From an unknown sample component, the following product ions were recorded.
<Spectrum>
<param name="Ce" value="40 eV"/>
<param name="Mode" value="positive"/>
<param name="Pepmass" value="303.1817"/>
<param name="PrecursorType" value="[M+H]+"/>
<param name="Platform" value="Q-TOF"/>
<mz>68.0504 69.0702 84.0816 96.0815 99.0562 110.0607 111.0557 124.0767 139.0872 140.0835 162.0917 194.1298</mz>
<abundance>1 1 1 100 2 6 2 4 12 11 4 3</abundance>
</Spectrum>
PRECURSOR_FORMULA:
C16H23N4O2+
Interpreted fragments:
140.0835 C6H10N3O+; 139.0872 C7H11N2O+; 96.0815 C6H10N+
What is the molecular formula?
C16H22N4O2
Rings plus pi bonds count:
8
Connectivity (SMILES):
CCc1nnc(CN2CCC(Oc3cccc(C)n3)CC2)o1
